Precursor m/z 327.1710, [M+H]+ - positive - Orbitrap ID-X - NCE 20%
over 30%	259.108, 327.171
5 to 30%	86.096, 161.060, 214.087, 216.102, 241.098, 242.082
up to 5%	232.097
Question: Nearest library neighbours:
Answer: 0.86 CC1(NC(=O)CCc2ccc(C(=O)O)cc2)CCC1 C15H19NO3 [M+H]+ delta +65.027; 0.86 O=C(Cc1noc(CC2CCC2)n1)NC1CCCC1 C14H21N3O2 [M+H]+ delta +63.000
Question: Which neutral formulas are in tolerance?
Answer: C11H24ClFN6O2 (+1.2 ppm), C19H22N2O3 (+2.1 ppm), C16H29ClF2S (-2.9 ppm), C14H23ClN6O (+4.7 ppm); 19 CHNOPSFCl formulas within 5 ppm
Question: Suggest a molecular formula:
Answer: C19H22N2O3
Question: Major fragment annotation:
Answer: 259.108 C14H15N2O3+; 242.082 C14H12NO3+; 241.098 C14H13N2O2+; 214.087 C13H12NO2+; 86.096 C5H12N+
Question: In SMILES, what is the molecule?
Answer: CC1Cc2cc(-c3cc(CC(=O)NC4CCCC4)no3)ccc2O1
